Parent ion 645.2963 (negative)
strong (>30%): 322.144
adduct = [2M-H]-
formula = C20H21NO3
instrument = Bruker timsTOF Pro 2
collision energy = 20 eV
ccs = 255.8
